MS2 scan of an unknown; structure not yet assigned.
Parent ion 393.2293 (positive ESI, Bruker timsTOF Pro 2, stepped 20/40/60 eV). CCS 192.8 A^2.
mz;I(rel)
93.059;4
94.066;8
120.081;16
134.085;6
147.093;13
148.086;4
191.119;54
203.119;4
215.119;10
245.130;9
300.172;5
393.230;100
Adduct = [M+H]+
Formula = C23H28N4O2
Smiles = COc1cccc(-n2nc(C)c(C3COCCN3Cc3ccnc(C)c3)c2C)c1
